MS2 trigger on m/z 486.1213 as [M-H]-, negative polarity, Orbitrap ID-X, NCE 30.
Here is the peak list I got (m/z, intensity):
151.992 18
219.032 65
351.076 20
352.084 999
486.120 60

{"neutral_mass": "487.1299", "formula": "C27H22ClN3O4", "smiles": "Cn1nc(C(=O)N(Cc2ccccc2)Cc2ccc(C(=O)O)cc2)c2c1-c1cc(Cl)ccc1OC2", "name": "Nidufexor"}
